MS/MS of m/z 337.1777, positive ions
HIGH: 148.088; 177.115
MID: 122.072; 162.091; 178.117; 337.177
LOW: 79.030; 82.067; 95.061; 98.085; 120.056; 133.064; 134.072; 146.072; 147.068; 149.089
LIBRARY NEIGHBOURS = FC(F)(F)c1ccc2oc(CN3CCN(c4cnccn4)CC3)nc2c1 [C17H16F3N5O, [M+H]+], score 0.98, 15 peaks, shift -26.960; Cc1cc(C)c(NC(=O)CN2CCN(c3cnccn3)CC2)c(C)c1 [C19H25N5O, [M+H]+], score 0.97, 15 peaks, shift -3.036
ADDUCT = [M+H]+
NEUTRAL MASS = 336.1699
CANDIDATE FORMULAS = C18H20N6O (+1.7 ppm), C14H28N2O5S (-4.4 ppm), C20H26F2S (-5.7 ppm), C15H26F2N2O2S (+6.3 ppm); 41 CHNOPSFCl formulas within 10 ppm
FORMULA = C18H20N6O
SMILES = c1ccc(-c2noc(CCN3CCN(c4cnccn4)CC3)n2)cc1
INSTRUMENT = Bruker timsTOF Pro 2
COLLISION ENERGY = 20/40/60 eV combined
CCS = 184.6
